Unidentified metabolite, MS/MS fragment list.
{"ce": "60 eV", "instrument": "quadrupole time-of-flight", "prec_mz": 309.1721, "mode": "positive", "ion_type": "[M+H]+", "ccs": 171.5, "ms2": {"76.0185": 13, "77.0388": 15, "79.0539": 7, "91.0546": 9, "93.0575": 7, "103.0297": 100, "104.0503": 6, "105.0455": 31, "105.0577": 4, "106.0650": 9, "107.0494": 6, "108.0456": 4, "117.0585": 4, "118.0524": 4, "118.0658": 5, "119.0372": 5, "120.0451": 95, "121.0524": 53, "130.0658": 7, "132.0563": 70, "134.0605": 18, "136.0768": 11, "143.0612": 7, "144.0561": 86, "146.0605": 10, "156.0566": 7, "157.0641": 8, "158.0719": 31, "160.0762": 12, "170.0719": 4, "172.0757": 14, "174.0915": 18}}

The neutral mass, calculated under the [M+H]+ assumption, is 309.1721 - 1.0073 = 308.1648 Da.
With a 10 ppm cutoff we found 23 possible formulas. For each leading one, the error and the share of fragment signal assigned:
C16H25N2O2P -1.8 ppm, 100%
C18H20N4O +3.6 ppm, 100%
C11H17FN10 +8.6 ppm, 98%
In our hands C18H20N4O and C16H25N2O2P covered the product ions equally; we went with C18H20N4O (+3.6 ppm, RDBE 11).
What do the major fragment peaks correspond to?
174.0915 C11H12NO+, loss of C7H9N3
158.0719 C9H8N3+, loss of C9H13NO
144.0561 C8H6N3+, loss of C10H15NO
132.0563 C7H6N3+, loss of C11H15NO
120.0451 C7H6NO+, loss of C11H15N3
105.0455 C6H5N2+, loss of C12H16N2O
103.0297 C6H3N2+, loss of C12H18N2O
Taken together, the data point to COc1ccccc1N1CCC(CNc2cc(C#N)ccn2)C1 (C18H20N4O).
